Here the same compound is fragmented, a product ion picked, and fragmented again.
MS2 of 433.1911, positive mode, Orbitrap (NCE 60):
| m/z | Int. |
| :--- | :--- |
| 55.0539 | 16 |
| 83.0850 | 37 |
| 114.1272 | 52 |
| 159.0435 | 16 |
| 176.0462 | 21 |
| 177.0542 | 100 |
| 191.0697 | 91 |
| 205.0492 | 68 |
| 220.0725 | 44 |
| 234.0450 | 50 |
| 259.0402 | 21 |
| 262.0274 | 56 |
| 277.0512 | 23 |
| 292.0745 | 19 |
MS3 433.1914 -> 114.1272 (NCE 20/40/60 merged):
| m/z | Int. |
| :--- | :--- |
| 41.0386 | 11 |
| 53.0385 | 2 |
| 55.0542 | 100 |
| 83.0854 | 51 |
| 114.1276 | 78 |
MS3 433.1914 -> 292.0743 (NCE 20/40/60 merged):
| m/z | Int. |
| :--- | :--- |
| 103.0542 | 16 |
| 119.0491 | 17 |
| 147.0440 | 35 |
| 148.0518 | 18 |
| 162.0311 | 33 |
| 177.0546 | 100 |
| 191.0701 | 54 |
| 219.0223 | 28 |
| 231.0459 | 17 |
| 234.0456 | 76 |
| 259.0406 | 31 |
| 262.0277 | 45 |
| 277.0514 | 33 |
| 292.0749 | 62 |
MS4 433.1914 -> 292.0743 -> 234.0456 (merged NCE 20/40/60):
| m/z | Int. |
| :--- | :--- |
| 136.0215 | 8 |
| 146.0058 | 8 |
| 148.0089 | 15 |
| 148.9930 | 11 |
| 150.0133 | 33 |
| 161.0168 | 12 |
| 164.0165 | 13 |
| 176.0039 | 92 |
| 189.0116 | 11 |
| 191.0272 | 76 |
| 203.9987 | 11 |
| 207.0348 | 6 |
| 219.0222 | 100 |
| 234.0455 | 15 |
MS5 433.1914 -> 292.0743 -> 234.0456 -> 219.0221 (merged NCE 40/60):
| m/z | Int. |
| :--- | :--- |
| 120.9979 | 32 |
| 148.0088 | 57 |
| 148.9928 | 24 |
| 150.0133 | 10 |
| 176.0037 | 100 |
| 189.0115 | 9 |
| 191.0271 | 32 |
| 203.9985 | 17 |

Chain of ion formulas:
C21H29N4O4S+ -(C14H13N3O4S)-> C7H16N+
C21H29N4O4S+ -(C8H15NO)-> C13H14N3O3S+
{"adduct": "[M+H]+", "formula": "C21H28N4O4S", "smiles": "COc1ccc(C(c2sc3ncnn3c2O)N(C)C2CCCCC2)c(OC)c1OC", "name": "5-[[cyclohexyl(methyl)amino](2,3,4-trimethoxyphenyl)methyl][1,3]thiazolo[3,2-b][1,2,4]triazol-6-ol"}
